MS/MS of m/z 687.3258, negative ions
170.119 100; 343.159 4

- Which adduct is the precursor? [2M-H]-
- Anyone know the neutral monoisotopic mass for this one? 344.1660
- Formula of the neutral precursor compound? C15H22F2N4O3
- Major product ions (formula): 343.159 C15H21F2N4O3-; 170.119 C9H16NO2-
- Sum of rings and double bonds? 6
- Candidate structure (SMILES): CC(NC(=O)Nc1cnn(C)c1C(F)F)C1CC(C(=O)O)C1(C)C
- Instrument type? Bruker timsTOF Pro 2
- Which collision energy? 60 eV
- Collision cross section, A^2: 258.9
